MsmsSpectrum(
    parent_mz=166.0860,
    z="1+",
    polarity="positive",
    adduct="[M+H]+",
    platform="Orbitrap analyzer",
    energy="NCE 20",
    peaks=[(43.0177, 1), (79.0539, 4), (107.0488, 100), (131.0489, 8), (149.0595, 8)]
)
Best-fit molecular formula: C9H11NO2
Which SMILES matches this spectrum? NC(CC(=O)O)c1ccccc1
